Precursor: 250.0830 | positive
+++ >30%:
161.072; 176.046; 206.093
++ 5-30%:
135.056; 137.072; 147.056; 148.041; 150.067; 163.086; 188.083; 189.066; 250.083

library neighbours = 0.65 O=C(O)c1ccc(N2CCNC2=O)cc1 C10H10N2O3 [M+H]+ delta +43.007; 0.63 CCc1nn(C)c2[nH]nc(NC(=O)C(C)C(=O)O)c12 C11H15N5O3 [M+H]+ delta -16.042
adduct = [M+H]+
candidate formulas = C12H7N7 (-2.3 ppm), C11H11N3O4 (+3.1 ppm), C10H16ClNO4 (-4.3 ppm), C9H8FN7O (-6.9 ppm); 18 CHNOPSFCl formulas within 10 ppm
formula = C11H11N3O4
fragments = 206.093 C10H12N3O2+, 189.066 C10H9N2O2+, 188.083 C10H10N3O+, 176.046 C8H6N3O2+, 150.067 C7H8N3O+, 135.056 C7H7N2O+
rdbe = 8
smiles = Cc1noc2ncc(NC(=O)C(C)C(=O)O)cc12
instrument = Bruker timsTOF Pro 2
collision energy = 20 eV
ccs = 157.2
